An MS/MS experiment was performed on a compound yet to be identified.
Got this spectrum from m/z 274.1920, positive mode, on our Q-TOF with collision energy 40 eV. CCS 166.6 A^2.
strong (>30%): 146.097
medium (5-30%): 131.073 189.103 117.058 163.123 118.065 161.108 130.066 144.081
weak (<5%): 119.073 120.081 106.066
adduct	[M+H]+
neutral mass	273.1841
precursor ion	C16H24N3O+
fragments	189.103 C11H13N2O+, 163.123 C10H15N2+, 146.097 C10H12N+, 131.073 C9H9N+, 117.058 C8H7N+
formula	C16H23N3O
rdbe	7
groups	urea, pyridine, piperidine
smiles	O=C(NC1CCCC1)N1CCC(c2ccccn2)CC1
name	N-cyclopentyl-4-(pyridin-2-yl)piperidine-1-carboxamide
